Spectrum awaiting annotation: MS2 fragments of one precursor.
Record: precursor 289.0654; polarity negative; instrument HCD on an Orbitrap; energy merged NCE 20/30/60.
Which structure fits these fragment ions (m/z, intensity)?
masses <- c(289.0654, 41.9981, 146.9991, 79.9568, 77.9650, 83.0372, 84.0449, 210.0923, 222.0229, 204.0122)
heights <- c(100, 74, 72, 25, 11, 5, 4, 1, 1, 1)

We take [M-H]-, so the intact neutral weighs 289.0654 + 1.0073 = 290.0727 Da.
Neutral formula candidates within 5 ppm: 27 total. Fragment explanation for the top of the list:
C14H14N2O3S +0.6 ppm, 100%
C11H15FN2O4S -3.4 ppm, 99%
C8H15N6O2PS +4.1 ppm, 87%
Tie-break: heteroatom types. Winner C14H14N2O3S (+0.6 ppm, RDBE 9); runner-up C11H15FN2O4S needs more element kinds.
Interpretation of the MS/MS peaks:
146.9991 C4H5NO3S-, loss of C10H8N
83.0372 C4H5NO-, loss of C10H8NO2S
79.9568 O3S-, loss of C14H13N2
77.9650 NO2S-, loss of C14H13NO
41.9981 CNO-, loss of C13H13NO2S; cyanate
Here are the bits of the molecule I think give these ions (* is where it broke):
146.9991 *S(=O)(=O)NC(=O)C1CC1
83.0372 *NC(=O)C1CC1
77.9650 *NS(*)(=O)=O
Spectrum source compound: O=C(NS(=O)(=O)Cc1cccc2cccnc12)C1CC1, C14H14N2O3S.
